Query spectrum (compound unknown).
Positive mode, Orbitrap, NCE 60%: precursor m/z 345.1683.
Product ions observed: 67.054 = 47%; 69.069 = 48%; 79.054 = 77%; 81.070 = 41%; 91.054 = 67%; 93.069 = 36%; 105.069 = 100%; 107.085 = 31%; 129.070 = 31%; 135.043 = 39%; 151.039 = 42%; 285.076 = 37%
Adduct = [M+H-H2O]+
Neutral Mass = 362.1729
Formula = C20H26O6
Rdbe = 8
Smiles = C=C1C(=O)C23C(=O)OC4CCC(C)(C)C5C(O)OCC45C2CCC1C3O
Name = Enmein, 13-deoxy-19-hydroxy-, (19R)-
